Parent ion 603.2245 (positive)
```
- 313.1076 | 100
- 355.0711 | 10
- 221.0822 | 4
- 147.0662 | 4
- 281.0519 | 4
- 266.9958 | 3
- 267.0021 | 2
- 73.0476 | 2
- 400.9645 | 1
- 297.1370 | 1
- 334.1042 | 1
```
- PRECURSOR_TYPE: [2M+Na]+
- Elemental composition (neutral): C14H15FN4O2
- formula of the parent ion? C28H30F2N8NaO4+
- Structural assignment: O=C(c1ncn(-c2ccccc2)n1)N1CC(F)CC1CO
- MS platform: Bruker timsTOF Pro 2
- Collision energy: stepped 20/40/60 eV
- CCS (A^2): 238.0
